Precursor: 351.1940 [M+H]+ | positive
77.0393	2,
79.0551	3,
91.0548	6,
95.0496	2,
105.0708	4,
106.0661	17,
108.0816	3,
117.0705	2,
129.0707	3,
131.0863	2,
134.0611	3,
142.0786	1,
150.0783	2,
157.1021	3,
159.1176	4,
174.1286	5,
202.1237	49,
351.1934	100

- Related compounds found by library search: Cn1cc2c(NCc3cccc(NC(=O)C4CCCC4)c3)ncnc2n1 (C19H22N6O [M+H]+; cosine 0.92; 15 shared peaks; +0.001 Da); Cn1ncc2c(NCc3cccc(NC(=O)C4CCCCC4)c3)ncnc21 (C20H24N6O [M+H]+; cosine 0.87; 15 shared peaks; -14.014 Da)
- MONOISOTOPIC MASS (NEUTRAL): 350.1855
- Which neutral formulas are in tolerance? C8H25ClF2N10O (-0.6 ppm), C19H22N6O (+3.5 ppm), C16H28F2N2O2S (+7.9 ppm); 40 CHNOPSFCl formulas within 10 ppm
- From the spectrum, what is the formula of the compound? C19H22N6O
- Write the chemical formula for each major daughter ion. 202.1237 C13H16NO+; 174.1286 C12H16N+; 134.0611 C8H8NO+; 106.0661 C7H8N+; 91.0548 C7H7+; 79.0551 C6H7+
- RDBE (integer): 12
- Name: N-{3-[({1-methyl-1H-pyrazolo[3,4-d]pyrimidin-4-yl}amino)methyl]phenyl}cyclopentanecarboxamide
- Structure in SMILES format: Cn1ncc2c(NCc3cccc(NC(=O)C4CCCC4)c3)ncnc21
- Instrument: Bruker timsTOF Pro 2
- Energy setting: stepped 20/40/60 eV
